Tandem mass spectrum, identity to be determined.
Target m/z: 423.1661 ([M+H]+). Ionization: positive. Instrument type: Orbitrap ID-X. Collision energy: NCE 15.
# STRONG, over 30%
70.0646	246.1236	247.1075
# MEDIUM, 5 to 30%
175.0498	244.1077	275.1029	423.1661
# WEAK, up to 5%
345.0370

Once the [M+H]+ adduct is accounted for, M = 423.1661 - 1.0073 = 422.1588 Da.
Neutral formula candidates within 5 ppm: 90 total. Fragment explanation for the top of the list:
C22H22N4O5 -0.5 ppm, 99%
C12H20F2N10O5 +0.5 ppm, 99%
C17H23ClN8O3 +1.6 ppm, 99%
Result: C22H22N4O5 (-0.5 ppm, RDBE 14). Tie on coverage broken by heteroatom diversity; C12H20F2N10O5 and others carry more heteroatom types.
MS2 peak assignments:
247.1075 C13H15N2O3+, loss of C9H8N2O2
246.1236 C13H16N3O2+, loss of C9H7NO3
244.1077 C13H14N3O2+, loss of C9H9NO3
175.0498 C9H7N2O2+, loss of C13H16N2O3
70.0646 C4H8N+, loss of C18H15N3O5; pyrrolinium (proline/pyrrolidine immonium)
Each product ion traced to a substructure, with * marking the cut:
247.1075 *C1CCCN1C(=O)Nc1ccc2c(c1)OCCO2
246.1236 *N1CCCC1c1nc(-c2ccc(OC)cc2)no1
244.1077 *N1CCCC1c1nc(-c2ccc(OC)cc2)no1
175.0498 *c1nc(-c2ccc(OC)cc2)no1
Final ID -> COc1ccc(-c2noc(C3CCCN3C(=O)Nc3ccc4c(c3)OCCO4)n2)cc1 | C22H22N4O5
